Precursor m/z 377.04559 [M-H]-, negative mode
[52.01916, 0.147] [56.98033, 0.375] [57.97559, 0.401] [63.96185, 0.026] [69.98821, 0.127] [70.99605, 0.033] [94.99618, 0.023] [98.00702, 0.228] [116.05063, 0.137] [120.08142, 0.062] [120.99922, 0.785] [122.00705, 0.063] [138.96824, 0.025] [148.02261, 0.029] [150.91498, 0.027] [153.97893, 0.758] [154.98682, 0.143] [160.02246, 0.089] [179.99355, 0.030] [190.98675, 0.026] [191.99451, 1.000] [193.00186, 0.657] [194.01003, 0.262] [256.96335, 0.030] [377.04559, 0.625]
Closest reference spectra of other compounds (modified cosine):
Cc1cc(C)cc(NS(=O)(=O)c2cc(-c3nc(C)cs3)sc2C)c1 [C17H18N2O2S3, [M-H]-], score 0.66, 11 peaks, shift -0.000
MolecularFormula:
C17H18N2O2S3
Which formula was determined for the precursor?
C17H17N2O2S3-
Which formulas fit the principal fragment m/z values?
193.00186 C9H7NS2-; 191.99451 C9H6NS2-; 120.99922 C6H3NS-
Functional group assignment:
aniline nitrogen; sulfonamide; benzene ring; thiophene; thiazole
SMILES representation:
CCc1ccccc1NS(=O)(=O)c1cc(-c2nc(C)cs2)sc1C
Which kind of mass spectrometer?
Orbitrap ID-X, MSn scans merged into one pseudo-MS2
Collision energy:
NCE 20/40/45/60 merged
